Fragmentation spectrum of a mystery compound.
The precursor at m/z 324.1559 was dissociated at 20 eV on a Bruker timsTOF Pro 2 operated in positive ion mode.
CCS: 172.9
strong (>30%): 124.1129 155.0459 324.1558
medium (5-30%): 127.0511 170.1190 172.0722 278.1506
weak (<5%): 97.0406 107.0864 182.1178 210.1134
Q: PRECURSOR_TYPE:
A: [M+H]+
Q: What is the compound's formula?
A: C15H21N3O5
Q: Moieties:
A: carboxylic acid, amide, pyrrolidine
Q: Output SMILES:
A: Cc1noc(COCC(=O)N2C(C(=O)O)CC3CCCCC32)n1
Q: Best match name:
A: 1-{2-[(3-methyl-1,2,4-oxadiazol-5-yl)methoxy]acetyl}-octahydro-1H-indole-2-carboxylic acid
